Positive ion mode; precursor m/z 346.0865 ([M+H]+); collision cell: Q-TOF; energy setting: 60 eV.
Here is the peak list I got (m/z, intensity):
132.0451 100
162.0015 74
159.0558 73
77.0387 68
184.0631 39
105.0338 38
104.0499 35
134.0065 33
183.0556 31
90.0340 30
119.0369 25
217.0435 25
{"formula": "C16H15N3O4S", "smiles": "COC(=O)Cn1c(SCc2cc(C)on2)nc2ccccc2c1=O", "name": "methyl 2-(2-{[(5-methyl-1,2-oxazol-3-yl)methyl]sulfanyl}-4-oxo-3,4-dihydroquinazolin-3-yl)acetate"}
